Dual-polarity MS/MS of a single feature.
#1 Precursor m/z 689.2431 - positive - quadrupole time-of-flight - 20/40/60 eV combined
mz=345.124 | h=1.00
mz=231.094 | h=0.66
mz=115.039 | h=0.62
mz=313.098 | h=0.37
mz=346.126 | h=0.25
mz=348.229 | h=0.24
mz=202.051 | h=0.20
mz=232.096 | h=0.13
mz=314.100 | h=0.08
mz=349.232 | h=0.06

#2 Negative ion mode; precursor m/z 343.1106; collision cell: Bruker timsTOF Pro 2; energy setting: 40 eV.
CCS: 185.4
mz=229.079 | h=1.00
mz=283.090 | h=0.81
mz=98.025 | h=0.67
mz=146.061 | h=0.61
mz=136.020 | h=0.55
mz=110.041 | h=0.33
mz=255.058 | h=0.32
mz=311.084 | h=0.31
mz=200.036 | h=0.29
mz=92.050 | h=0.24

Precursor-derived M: 344.1179 from 689.2431 as [2M+H]+, 344.1179 from 343.1106 as [M-H]-.
FORMULA: C18H17FN2O4
FRAGMENTS: from the [2M+H]+ precursor, 345.124 C18H18FN2O4+; 313.098 C17H14FN2O3+; 115.039 C5H7O3+
SMILES: C(CC(=O)Nc1cccc(C(=O)Nc2cccc(F)c2)c1)C(=O)OC
